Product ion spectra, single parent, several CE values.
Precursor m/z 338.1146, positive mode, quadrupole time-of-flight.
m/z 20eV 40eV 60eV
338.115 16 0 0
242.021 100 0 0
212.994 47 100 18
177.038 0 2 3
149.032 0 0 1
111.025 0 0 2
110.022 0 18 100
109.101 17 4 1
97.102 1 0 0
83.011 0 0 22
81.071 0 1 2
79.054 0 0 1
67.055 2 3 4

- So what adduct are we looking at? [M+H]+
- Fragment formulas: 242.021 C6H7F3N3O2S+; 212.994 C5H4F3N2O2S+; 109.101 C8H13+; 83.011 C2H2F3+
- Write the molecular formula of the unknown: C13H18F3N3O2S
- SMILES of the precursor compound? O=S(=O)(NCCC1=CCCCC1)c1cnn(CC(F)(F)F)c1
